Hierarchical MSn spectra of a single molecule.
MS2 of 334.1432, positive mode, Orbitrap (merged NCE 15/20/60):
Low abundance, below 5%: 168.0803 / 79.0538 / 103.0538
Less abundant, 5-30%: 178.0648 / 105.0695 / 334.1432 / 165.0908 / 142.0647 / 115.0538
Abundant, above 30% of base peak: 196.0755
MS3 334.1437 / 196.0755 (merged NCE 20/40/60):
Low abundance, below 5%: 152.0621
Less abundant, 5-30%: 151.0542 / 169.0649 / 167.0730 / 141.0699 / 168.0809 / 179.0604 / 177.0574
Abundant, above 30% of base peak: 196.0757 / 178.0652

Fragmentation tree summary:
C21H20NO3+, minus C8H10O2 gives C13H10NO+
Determine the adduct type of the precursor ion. [M+H]+. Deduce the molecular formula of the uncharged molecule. C21H19NO3. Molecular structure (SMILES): COc1ccc(C2CC(=O)Nc3ccc4ccccc4c32)c(OC)c1.
